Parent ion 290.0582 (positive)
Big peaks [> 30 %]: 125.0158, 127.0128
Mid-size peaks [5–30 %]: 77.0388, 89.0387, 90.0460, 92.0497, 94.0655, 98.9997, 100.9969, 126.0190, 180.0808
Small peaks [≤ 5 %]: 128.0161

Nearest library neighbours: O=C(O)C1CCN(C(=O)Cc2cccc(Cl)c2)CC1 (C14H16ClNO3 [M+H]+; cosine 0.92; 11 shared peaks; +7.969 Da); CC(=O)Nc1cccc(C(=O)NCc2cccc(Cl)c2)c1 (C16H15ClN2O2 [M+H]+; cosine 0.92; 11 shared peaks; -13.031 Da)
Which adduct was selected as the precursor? [M+H]+
Predicted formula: C15H12ClNO3
Label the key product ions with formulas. 180.0808 C13H10N+; 125.0158 C7H6Cl+; 94.0655 C6H8N+; 89.0387 C7H5+; 77.0388 C6H5+
For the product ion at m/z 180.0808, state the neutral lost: C2H3ClO3
Calculate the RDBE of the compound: 10
Can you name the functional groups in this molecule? carboxylic acid, amide, benzene ring, aryl chloride
Proposed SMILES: O=C(Cc1ccccc1Cl)Nc1cccc(C(=O)O)c1
Which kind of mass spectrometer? Bruker timsTOF Pro 2
CE: 60 eV
CCS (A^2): 165.9
